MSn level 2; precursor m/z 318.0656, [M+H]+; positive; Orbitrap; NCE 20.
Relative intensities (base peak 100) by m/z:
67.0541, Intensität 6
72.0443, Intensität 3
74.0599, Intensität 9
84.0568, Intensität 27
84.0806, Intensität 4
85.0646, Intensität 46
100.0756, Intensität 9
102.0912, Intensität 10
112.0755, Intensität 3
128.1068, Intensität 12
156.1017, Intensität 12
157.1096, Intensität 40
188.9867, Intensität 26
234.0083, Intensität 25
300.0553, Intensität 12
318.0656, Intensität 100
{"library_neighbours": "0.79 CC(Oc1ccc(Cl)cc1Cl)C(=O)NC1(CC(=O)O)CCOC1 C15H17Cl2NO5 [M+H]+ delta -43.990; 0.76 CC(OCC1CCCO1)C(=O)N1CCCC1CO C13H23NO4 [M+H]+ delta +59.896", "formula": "C14H17Cl2NO3", "fragments": "157.1096 C8H15NO2+; 85.0646 C5H9O+; 84.0568 C5H8O+", "smiles": "N(CC1CCCO1)C(=O)C(C)Oc1ccc(Cl)cc1Cl"}
